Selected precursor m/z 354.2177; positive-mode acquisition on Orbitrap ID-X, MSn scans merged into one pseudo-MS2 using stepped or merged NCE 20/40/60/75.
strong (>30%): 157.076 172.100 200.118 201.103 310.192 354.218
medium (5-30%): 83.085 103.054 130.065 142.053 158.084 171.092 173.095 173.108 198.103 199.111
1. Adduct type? [M+H]+
2. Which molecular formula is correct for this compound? C21H27N3O2
3. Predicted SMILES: Cc1cc(N2CCOCC2)nc2ccc(NC(=O)C3CCCCC3)cc12
